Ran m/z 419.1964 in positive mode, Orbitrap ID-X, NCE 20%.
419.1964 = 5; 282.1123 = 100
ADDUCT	[M+H]+
FORMULA	C25H26N2O4
PRECURSOR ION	C25H27N2O4+
FRAGMENTS	282.1123 C17H16NO3+
SMILES	CCOc1ccccc1NC(=O)c1cccc(NC(=O)COc2c(C)cccc2C)c1
NAME	3-{[(2,6-dimethylphenoxy)acetyl]amino}-N-(2-ethoxyphenyl)benzamide
